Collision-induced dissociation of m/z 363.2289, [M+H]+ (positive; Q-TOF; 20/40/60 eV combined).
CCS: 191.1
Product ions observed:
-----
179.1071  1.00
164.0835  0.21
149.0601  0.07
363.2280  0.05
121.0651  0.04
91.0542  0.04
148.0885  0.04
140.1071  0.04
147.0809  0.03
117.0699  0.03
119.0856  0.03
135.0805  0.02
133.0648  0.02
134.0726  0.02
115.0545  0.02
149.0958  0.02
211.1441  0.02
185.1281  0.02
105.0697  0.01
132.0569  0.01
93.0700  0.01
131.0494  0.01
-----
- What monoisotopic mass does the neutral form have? 362.2206
- Precursor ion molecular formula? C20H31N2O4+
- Give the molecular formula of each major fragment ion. 179.1071 C11H15O2+, 164.0835 C10H12O2+, 149.0601 C9H9O2+, 148.0885 C10H12O+, 147.0809 C10H11O+, 140.1071 C8H14NO+, 121.0651 C8H9O+, 91.0542 C7H7+
- Calculated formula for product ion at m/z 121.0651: C8H9O+
- Which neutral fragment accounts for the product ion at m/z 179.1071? C9H16N2O2
- Are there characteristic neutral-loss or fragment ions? 91.0542 = benzyl/tropylium
- Empirical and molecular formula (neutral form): C20H30N2O4
- Rings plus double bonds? 7
- functional_groups: amide; methoxy; tertiary amine; benzene ring; morpholine
- In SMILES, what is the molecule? COc1cc(C)c(C(C)NC(=O)CN2CCOC3(CCC3)C2)cc1OC
